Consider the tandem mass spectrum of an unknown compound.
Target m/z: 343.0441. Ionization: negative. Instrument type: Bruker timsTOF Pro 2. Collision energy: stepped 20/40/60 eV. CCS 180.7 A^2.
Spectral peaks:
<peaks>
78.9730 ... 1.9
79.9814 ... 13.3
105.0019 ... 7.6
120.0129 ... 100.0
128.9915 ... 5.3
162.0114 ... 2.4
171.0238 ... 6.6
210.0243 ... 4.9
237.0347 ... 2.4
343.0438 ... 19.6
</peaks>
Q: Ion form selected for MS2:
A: [M-H]-
Q: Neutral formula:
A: C13H14ClFN4O2S
Q: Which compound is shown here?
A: N-({1-[(3-chloro-2-fluorophenyl)methyl]-1H-1,2,3-triazol-4-yl}methyl)cyclopropanesulfonamide
Q: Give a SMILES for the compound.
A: O=S(=O)(NCc1cn(Cc2cccc(Cl)c2F)nn1)C1CC1
